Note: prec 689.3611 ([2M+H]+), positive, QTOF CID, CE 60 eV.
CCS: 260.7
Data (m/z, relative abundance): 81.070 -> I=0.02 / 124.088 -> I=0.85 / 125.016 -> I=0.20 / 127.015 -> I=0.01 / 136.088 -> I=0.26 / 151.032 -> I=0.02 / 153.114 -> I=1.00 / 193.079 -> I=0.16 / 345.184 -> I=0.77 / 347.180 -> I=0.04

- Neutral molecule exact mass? 344.1768
- Precursor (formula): C38H51Cl2N8+
- Diagnostic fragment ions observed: 125.016 = chlorobenzyl
- Neutral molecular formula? C19H25ClN4
- What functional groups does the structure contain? secondary amine, benzene ring, aryl chloride
- Annotation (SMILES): Clc1cccc(C(NCc2nnc3n2CCCC3)C2CCCC2)c1
